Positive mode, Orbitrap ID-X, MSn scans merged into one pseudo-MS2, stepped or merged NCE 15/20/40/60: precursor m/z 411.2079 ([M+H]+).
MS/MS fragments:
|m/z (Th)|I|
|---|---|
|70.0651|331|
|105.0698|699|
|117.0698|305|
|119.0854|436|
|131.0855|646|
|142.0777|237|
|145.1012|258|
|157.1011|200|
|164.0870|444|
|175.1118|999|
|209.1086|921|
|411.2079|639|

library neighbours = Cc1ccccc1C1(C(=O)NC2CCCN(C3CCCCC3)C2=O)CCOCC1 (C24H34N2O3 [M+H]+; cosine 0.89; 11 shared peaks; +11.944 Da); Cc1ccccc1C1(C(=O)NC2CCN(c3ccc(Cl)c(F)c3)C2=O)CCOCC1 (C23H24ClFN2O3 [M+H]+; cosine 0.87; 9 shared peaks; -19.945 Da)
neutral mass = 410.2006
candidate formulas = C24H27FN2O3 (+0.1 ppm), C16H28F6N2O3 (+0.5 ppm), C17H32F5O3P (-0.7 ppm); 49 CHNOPSFCl formulas within 5 ppm
formula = C24H27FN2O3
precursor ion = C24H28FN2O3+
fragments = 209.1086 C11H14FN2O+, 175.1118 C12H15O+, 164.0870 C10H11FN+, 131.0855 C10H11+, 119.0854 C9H11+, 117.0698 C9H9+, 105.0698 C8H9+, 70.0651 C4H8N+
smiles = Cc1ccccc1C1(C(=O)NC2CCCN(c3ccccc3F)C2=O)CCOCC1
name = N-[1-(2-fluorophenyl)-2-oxopiperidin-3-yl]-4-(2-methylphenyl)oxane-4-carboxamide
